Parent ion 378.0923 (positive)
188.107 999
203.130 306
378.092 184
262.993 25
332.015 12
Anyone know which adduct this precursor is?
[M+H]+
Formula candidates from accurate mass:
C19H20ClNO3S (-0.6 ppm), C13H19ClF3NO6 (-0.7 ppm), C20H15F4NS (-2.9 ppm), C13H15F3N5O3P (-3.8 ppm), C14H15ClF3N5O2 (-4.3 ppm); 66 CHNOPSFCl formulas within 5 ppm
So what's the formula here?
C19H20ClNO3S
Which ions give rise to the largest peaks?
203.130 C13H17NO+; 188.107 C12H14NO+
Putative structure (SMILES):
COc1cccc2c1N(S(=O)(=O)c1ccc(Cl)cc1)C(C)(C)C=C2C
Instrument:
Orbitrap ID-X
Which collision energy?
20% (normalized)
